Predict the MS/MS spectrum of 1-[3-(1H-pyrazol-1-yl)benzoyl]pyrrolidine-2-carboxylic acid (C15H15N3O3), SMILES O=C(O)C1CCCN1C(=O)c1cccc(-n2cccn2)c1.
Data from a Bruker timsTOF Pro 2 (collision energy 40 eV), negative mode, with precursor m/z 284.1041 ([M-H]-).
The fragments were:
213.1036 100
143.0611 45
115.0421 10
116.0498 8
210.0674 8
144.0452 8
211.0868 8
67.0293 7
